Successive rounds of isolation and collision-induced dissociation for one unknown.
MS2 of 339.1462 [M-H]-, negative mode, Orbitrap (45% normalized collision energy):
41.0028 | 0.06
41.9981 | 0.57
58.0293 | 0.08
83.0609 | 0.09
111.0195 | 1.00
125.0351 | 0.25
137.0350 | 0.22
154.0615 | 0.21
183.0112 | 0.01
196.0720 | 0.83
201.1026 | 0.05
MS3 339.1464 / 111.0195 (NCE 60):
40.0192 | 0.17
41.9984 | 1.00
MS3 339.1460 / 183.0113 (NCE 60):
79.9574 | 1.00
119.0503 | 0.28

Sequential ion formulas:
C18H19N4O3-, minus C14H16N2O gives C4H3N2O2-
formula: C18H20N4O3
smiles: Cc1ccc2[nH]cc(CCC(=O)N3CCN4C(=O)NC(=O)C4C3)c2c1
